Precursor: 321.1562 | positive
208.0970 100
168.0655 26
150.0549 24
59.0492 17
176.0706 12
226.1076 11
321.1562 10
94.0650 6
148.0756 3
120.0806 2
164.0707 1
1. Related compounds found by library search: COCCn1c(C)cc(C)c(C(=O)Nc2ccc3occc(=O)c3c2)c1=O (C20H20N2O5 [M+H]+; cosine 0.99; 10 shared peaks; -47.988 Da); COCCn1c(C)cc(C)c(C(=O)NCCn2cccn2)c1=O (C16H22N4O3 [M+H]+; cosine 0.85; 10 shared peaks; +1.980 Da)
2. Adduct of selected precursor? [M+H]+
3. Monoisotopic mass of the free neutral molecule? 320.1485
4. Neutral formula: C15H20N4O4
5. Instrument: Orbitrap ID-X
6. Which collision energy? merged NCE 15/20/60
